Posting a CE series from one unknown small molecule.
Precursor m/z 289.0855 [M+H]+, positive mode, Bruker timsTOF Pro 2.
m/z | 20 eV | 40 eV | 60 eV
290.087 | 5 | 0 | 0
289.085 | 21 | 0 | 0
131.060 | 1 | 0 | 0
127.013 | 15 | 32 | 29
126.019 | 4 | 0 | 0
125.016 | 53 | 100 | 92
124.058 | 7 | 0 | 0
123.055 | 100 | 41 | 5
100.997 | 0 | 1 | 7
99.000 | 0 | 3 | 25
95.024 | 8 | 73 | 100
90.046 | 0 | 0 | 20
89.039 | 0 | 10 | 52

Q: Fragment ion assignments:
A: 125.016 C7H6Cl+; 90.046 C7H6+; 89.039 C7H5+
Q: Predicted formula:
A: C14H13ClN4O
Q: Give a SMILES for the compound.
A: c1(Cc2ccc(Cl)cc2)noc(-c2cnn(CC)c2)n1
Q: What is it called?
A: 3-[(4-chlorophenyl)methyl]-5-(1-ethyl-1H-pyrazol-4-yl)-1,2,4-oxadiazole
